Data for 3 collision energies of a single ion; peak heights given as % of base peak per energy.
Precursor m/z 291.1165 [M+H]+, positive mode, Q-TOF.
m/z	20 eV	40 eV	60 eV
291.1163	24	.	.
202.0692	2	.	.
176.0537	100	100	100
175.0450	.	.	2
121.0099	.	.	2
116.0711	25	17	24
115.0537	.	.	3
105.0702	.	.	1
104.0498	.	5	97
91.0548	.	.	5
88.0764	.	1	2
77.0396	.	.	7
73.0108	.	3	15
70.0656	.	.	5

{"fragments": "176.0537 C10H10NS+; 116.0711 C5H10NO2+", "formula": "C15H18N2O2S", "smiles": "Cc1nc(-c2ccccc2)sc1C(C)N(C)CC(=O)O"}
